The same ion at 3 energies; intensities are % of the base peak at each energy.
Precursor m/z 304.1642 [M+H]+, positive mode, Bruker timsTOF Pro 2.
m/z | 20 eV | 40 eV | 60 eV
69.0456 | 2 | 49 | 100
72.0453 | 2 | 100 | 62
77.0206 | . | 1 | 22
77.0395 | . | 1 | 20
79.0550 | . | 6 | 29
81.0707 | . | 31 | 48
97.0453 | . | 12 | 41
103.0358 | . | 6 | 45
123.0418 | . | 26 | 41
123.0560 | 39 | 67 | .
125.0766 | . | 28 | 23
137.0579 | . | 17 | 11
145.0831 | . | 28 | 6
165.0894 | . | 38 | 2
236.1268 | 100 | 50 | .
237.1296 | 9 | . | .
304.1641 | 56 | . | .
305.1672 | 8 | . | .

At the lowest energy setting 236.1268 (C11H17F3NO+) is the base peak; at the highest, 69.0456 (C3H5N2+) is.
FRAGMENTS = 236.1268 C11H17F3NO+, 165.0894 C8H12F3+, 145.0831 C8H11F2+, 137.0579 C6H8F3+, 125.0766 C8H10F+, 123.0560 C6H7N2O+, 123.0418 C5H6F3+, 103.0358 C5H5F2+
FORMULA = C14H20F3N3O
SMILES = O=C(CCn1cccn1)NC1CCCCC1CC(F)(F)F
